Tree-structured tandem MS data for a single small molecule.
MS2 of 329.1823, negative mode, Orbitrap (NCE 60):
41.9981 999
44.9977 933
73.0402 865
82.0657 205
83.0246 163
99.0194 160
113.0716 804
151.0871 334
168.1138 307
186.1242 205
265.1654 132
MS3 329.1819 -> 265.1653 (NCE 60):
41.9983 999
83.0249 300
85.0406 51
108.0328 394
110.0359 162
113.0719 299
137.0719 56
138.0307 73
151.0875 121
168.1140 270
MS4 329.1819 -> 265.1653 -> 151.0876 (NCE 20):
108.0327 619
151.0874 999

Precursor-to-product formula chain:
C14H25N4O5- -(CH4O3)-> C13H21N4O2- -(C5H10N2O)-> C8H11N2O-
Q: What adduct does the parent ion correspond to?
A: [M+HCOO]-
Q: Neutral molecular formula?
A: C13H24N4O3
Q: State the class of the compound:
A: Organic acids and derivatives > Carboxylic acids and derivatives > Amino acids, peptides, and analogues
Q: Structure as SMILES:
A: C1CNC(C(=O)NC(CC(C)C)C(=O)NCC(N)=O)C1
Q: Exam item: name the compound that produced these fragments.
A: Melanostatin
